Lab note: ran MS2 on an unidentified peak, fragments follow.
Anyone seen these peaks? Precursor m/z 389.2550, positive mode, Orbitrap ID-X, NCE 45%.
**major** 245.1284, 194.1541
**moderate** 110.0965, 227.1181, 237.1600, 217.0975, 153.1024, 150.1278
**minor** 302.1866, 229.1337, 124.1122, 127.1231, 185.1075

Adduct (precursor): [M+H]+
Exact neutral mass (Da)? 388.2474
Fragmentation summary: 245.1284 C14H17N2O2+, 227.1181 C14H15N2O+, 110.0965 C7H12N+
Peak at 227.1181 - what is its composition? C14H15N2O+
Precursor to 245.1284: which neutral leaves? C7H16N2O
So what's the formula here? C21H32N4O3
Molecular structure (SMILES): CC(=O)Nc1ccc(C(=O)NCCCN2CCOCC2)c(N2CCCCC2)c1
Exam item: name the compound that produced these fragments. 4-ACETAMIDO-N-[3-(MORPHOLIN-4-YL)PROPYL]-2-(PIPERIDIN-1-YL)BENZAMIDE
